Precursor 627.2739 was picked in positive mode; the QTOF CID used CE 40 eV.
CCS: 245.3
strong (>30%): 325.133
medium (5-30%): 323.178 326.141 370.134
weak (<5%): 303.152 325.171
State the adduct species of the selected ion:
[2M+Na]+
Mass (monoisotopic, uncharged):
302.1431
Formula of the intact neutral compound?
C17H19FN2O2
